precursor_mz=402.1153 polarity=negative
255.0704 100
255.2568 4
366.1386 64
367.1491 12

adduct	[M+Cl]-
candidate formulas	C18H23ClFN3O2 (-1.0 ppm), C19H27ClNO2P (-2.4 ppm), C11H23ClFN9S (-2.9 ppm), C9H24F2N5O6P (+7.3 ppm); 73 CHNOPSFCl formulas within 10 ppm
formula	C18H23ClFN3O2
fragments	367.1491 C18H23ClFN3O2-; 366.1386 C18H22ClFN3O2-; 255.0704 C12H13ClFN2O-
smiles	O=C(Nc1ccc(F)c(Cl)c1)C1CCCN(C(=O)NC2CCCC2)C1
instrument	Bruker timsTOF Pro 2
collision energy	20 eV
ccs	195.1
